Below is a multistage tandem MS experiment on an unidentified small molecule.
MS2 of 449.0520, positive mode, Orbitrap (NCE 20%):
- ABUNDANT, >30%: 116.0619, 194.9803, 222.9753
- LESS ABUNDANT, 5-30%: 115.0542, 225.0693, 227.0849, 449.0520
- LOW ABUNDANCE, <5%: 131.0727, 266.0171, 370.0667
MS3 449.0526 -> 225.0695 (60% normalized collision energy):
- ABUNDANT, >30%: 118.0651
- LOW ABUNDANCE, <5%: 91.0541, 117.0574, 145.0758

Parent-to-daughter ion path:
C20H22BrN2O3S+ -(C10H9BrO)-> C10H13N2O2S+
adduct	[M+H]+
formula	C20H21BrN2O3S
smiles	CS(=O)(=O)N1CCN(C(=O)C2(c3cccc(Br)c3)CC2)Cc2ccccc21
